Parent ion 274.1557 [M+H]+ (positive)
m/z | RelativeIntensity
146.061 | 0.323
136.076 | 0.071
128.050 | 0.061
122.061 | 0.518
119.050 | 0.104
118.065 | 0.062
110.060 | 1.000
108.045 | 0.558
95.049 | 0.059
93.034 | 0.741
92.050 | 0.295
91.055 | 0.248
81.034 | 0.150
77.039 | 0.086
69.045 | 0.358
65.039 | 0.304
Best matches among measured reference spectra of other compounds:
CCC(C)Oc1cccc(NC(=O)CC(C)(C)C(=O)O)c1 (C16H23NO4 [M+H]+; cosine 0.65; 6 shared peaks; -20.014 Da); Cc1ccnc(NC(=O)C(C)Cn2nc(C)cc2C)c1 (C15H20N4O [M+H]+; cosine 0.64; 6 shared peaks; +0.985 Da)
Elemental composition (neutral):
C15H19N3O2
Fragment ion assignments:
122.061 C7H8NO+; 110.060 C6H8NO+; 108.045 C6H6NO+; 93.034 C6H5O+; 69.045 C3H5N2+
Any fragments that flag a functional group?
77.039 = phenyl
SMILES:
n1(CCC(=O)Nc2ccc(OC(C)C)cc2)cccn1
Which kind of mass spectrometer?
Bruker timsTOF Pro 2
CE:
60 eV
Collision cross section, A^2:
170.6
